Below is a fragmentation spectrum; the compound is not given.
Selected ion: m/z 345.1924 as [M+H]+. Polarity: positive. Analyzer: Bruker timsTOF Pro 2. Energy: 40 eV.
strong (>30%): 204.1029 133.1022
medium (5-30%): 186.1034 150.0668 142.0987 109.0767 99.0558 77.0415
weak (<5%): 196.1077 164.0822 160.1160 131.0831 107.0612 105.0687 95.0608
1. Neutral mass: 344.1848
2. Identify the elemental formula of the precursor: C18H25N4O3+
3. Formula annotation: C18H24N4O3
4. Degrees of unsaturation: 9
5. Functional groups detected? amide, benzene ring
6. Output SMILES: CCc1noc(CN(C)C(=O)c2ccccc2NC(=O)C(C)(C)C)n1
7. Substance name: 2-(2,2-dimethylpropanamido)-N-[(3-ethyl-1,2,4-oxadiazol-5-yl)methyl]-N-methylbenzamide
